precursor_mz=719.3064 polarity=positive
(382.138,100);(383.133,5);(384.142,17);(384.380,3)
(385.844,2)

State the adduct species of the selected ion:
[2M+H]+
Empirical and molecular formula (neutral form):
C18H21N3O5
Unsaturation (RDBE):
10
MS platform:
Bruker timsTOF Pro 2
Energy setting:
40 eV
Collision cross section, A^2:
245.6
